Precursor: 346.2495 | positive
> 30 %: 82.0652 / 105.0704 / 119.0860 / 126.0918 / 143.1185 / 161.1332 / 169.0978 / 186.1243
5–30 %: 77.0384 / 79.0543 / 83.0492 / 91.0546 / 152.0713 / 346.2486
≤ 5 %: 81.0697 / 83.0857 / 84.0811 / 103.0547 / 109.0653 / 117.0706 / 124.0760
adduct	[M+H]+
formula	C20H31N3O2
precursor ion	C20H32N3O2+
fragments	186.1243 C8H16N3O2+; 126.0918 C7H12NO+; 105.0704 C8H9+
diagnostic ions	91.0546 = benzyl/tropylium, 77.0384 = phenyl
rdbe	7
smiles	c1cccc(C)c1C(NC(=O)N1CCC(CC(N)=O)CC1)C(C)(C)C
name	4-(carbamoylmethyl)-N-[2,2-dimethyl-1-(2-methylphenyl)propyl]piperidine-1-carboxamide
instrument	Bruker timsTOF Pro 2
collision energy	stepped 20/40/60 eV
ccs	184.4
